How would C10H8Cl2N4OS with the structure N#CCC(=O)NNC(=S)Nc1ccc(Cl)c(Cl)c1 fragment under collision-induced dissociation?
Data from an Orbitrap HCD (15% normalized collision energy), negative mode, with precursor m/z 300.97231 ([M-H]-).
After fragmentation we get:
98.03581 369
139.99236 68
184.96790 129
225.95779 24
233.96602 300
266.98389 999
300.97165 215
